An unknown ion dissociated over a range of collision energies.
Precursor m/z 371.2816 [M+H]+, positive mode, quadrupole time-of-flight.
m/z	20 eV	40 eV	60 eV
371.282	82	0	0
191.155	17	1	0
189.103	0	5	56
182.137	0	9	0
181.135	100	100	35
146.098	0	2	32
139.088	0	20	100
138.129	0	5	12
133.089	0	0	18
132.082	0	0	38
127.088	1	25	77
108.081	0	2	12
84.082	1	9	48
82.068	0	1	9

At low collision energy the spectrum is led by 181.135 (C10H17N2O+); at high energy, 139.088 (C7H11N2O+) takes over.
{"fragments": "191.155 C12H19N2+; 189.103 C11H13N2O+; 181.135 C10H17N2O+; 146.098 C10H12N+; 139.088 C7H11N2O+; 138.129 C9H16N+; 133.089 C9H11N+; 132.082 C9H10N+", "formula": "C22H34N4O", "name": "N-[1-(cyclopropylmethyl)piperidin-4-yl]-4-[methyl(phenyl)amino]piperidine-1-carboxamide", "smiles": "CN(c1ccccc1)C1CCN(C(=O)NC2CCN(CC3CC3)CC2)CC1"}
